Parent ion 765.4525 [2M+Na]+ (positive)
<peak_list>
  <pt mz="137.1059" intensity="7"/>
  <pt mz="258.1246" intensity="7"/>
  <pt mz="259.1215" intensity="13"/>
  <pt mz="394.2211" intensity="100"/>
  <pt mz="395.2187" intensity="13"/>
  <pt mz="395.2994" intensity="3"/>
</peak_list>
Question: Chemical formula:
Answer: C20H29N5O2
Question: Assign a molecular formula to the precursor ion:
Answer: C40H58N10NaO4+
Question: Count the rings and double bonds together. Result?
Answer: 9
Question: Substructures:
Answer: amide, pyridine, morpholine, pyrazole
Question: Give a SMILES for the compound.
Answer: Cc1nn(C)c(C)c1C(C)NC(=O)c1ccc(N2CC(C)OC(C)C2)nc1
Question: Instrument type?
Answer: Bruker timsTOF Pro 2
Question: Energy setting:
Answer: 40 eV
Question: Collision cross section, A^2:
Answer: 273.6
